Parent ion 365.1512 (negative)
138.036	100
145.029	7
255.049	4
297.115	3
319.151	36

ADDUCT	[M+HCOO]-
NEUTRAL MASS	320.1536
FORMULA	C17H21FN2O3
PRECURSOR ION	C18H22FN2O5-
SMILES	O=C(NCCC(=O)N1CCOCC12CCC2)c1ccc(F)cc1
INSTRUMENT	Bruker timsTOF Pro 2
COLLISION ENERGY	20 eV
CCS	184.9
